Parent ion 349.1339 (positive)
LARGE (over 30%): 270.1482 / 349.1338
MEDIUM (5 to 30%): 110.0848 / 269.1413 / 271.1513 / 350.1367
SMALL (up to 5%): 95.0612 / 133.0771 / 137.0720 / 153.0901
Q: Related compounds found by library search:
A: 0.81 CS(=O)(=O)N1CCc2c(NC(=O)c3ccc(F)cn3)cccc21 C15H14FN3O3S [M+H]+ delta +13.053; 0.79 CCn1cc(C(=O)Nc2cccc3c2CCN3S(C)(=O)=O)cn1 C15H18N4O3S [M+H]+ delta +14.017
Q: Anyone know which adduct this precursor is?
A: [M+H]+
Q: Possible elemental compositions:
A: C12H23ClF2N2O5 (+0.8 ppm), C16H20N4O3S (+2.9 ppm), C12H24Cl2F2N4O (-8.3 ppm), C13H22Cl2N6O (+9.8 ppm); 87 CHNOPSFCl formulas within 10 ppm
Q: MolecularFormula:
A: C16H20N4O3S
Q: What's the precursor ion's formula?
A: C16H21N4O3S+
Q: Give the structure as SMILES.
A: Cn1cc(CCC(=O)Nc2cccc3c2CCN3S(C)(=O)=O)cn1
Q: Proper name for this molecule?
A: N-(1-methanesulfonyl-2,3-dihydro-1H-indol-4-yl)-3-(1-methyl-1H-pyrazol-4-yl)propanamide
Q: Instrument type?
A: Bruker timsTOF Pro 2
Q: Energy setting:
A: 20 eV
Q: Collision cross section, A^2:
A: 167.9
